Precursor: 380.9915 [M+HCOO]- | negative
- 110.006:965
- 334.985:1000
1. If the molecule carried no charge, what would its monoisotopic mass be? 335.9932
2. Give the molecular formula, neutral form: C14H13BrN2OS
3. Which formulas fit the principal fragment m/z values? 334.985 C14H12BrN2OS-; 110.006 C5H4NS-
4. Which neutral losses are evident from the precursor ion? CH2O2 (formic acid from the adduct) to 334.985
5. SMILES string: O=C(CCSc1ccccn1)Nc1ccc(Br)cc1
6. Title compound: N-(4-bromophenyl)-3-(2-pyridinylsulfanyl)propanamide
7. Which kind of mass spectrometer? Orbitrap ID-X
8. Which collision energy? 15% (normalized)
